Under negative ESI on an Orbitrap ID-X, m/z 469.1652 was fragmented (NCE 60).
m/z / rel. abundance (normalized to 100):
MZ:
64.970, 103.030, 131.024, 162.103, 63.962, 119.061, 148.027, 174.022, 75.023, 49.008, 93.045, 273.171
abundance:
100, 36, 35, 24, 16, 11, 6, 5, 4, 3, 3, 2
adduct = [M-H]-
formula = C22H26N6O4S
rdbe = 13
groups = amide; aniline nitrogen; sulfonamide; pyridine; piperidine; piperazine; furan
smiles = O=C(C1CCN(S(=O)(=O)c2ccc(-c3ccn[nH]3)o2)CC1)N1CCN(c2ccccn2)CC1
name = 1-(1-{[5-(1H-PYRAZOL-5-YL)FURAN-2-YL]SULFONYL}PIPERIDINE-4-CARBONYL)-4-(PYRIDIN-2-YL)PIPERAZINE
